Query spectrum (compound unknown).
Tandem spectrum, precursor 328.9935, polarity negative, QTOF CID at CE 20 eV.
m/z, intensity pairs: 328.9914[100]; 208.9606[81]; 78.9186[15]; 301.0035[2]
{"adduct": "[M-H]-", "precursor_ion": "C15H10BrN2O2-", "diagnostic_ions": "78.9186 = bromide", "formula": "C15H11BrN2O2", "groups": "amide; benzene ring; pyridine; aryl bromide", "smiles": "O=C(Nc1ccccn1)C1=Cc2cc(Br)ccc2OC1", "name": "6-bromo-N-(pyridin-2-yl)-2H-chromene-3-carboxamide"}
